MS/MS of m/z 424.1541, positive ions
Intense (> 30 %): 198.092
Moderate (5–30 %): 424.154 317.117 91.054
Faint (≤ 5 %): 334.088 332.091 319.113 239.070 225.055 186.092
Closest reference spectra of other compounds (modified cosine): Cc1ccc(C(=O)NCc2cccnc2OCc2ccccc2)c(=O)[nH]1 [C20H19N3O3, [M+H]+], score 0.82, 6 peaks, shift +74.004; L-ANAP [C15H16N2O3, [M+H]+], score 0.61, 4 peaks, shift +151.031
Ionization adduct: [M+H]+
Best-fit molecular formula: C22H22ClN5O2
What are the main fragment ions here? 198.092 C13H12NO+; 91.054 C7H7+
SMILES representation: O=C(NCc1cccnc1OCc1ccccc1)c1nc(N2CCCC2)ncc1Cl
Instrument: Bruker timsTOF Pro 2
CE: 20 eV
Collision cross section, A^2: 193.0
